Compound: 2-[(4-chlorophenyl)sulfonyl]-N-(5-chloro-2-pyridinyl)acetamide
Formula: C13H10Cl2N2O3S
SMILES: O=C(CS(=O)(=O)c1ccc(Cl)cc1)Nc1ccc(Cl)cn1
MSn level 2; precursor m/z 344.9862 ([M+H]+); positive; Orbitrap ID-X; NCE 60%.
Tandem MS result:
above 30% of base peak: [129.0209 [C5H6ClN2+] 139.0054 [C6H4ClN2+]]
5-30%: [93.0443 [C5H5N2+] 128.0132 129.0101 130.0050 158.9662 [C6H4ClOS+] 174.9613 [C6H4ClO2S+]]
below 5%: [130.9712 [C5H4ClS+] 141.0210 [C6H6ClN2+] 152.0133 155.0002 [C6H4ClN2O+] 169.0161 [C7H6ClN2O+]]
